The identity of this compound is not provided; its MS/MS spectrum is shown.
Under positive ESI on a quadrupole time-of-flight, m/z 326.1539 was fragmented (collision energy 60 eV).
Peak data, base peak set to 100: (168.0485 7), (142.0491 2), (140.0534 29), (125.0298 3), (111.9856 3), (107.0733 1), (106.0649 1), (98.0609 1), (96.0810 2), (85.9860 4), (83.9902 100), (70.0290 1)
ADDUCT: [M+H]+
FORMULA: C15H23N3O3S
SMILES: CC(=O)NCC1CN(C(=O)c2cnc(C(C)(C)C)s2)CCO1
